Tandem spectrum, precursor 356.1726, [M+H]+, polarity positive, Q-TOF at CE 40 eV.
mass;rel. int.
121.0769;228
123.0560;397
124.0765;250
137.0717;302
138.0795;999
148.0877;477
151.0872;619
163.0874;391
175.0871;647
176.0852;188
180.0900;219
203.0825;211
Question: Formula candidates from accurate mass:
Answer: C18H21N5O3 (+2.5 ppm), C16H23F2N5S (+3.1 ppm), C13H27FN3O5P (-5.4 ppm), C11H26FN7OS2 (+8.2 ppm); 45 CHNOPSFCl formulas within 10 ppm
Question: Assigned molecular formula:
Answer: C18H21N5O3
Question: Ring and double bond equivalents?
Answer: 11
Question: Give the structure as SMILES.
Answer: COc1ccc(NC(C)=O)c(NCc2cc(-c3cnn(C)c3C)no2)c1
Question: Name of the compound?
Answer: N-[2-({[3-(1,5-dimethyl-1H-pyrazol-4-yl)-1,2-oxazol-5-yl]methyl}amino)-4-methoxyphenyl]acetamide
